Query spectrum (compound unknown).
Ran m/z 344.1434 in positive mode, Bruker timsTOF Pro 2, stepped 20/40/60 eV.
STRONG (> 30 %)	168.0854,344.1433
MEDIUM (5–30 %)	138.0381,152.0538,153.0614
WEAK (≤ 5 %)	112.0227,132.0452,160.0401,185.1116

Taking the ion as [M+H]+, the neutral mass is 344.1434 - 1.0073 = 343.1361 Da.
Formula: C18H21N3O2S, +2.0 ppm, RDBE 10 (one of 60 candidates at 10 ppm).
So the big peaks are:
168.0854 C9H14NS+, loss of C9H8N2O2
160.0401 C9H6NO2+, loss of C9H16N2S
153.0614 C8H11NS+, loss of C10H11N2O2
152.0538 C8H10NS+, loss of C10H12N2O2
138.0381 C7H8NS+, loss of C11H14N2O2
The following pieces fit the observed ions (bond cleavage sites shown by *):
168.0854 *C(C)c1nc(C(C)(C)C)cs1
160.0401 *C(=O)Cc1noc2ccccc12
138.0381 *c1nc(C(C)(C)C)cs1
Confirmed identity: 2-(1,2-benzoxazol-3-yl)-N-[1-(4-tert-butyl-1,3-thiazol-2-yl)ethyl]acetamide, C18H21N3O2S, CC(NC(=O)Cc1noc2ccccc12)c1nc(C(C)(C)C)cs1
